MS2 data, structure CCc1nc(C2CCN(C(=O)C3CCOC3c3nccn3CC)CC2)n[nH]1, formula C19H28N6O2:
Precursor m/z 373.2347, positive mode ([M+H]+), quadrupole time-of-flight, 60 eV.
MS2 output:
pk 164.1193 100 / pk 125.0717 42 / pk 193.0978 31 / pk 136.0892 31 / pk 148.0883 21 / pk 123.0562 17 / pk 109.0769 17 / pk 110.0741 16
pk 92.0505 15 / pk 124.0878 15 / pk 119.0611 15
